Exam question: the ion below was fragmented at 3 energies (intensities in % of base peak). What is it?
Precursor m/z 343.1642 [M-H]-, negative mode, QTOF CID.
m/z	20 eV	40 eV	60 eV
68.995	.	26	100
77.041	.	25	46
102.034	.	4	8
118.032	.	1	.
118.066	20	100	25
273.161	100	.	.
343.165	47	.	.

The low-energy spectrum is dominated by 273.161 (C16H21N2O2-), the high-energy spectrum by 68.995 (CF3-).
1. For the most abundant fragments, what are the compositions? 273.161 C16H21N2O2-; 118.066 C8H8N-; 68.995 CF3-
2. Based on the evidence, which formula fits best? C17H23F3N2O2
3. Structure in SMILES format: C(O)C1CCC(NC(=O)NC(C)(c2ccccc2)C(F)(F)F)CC1
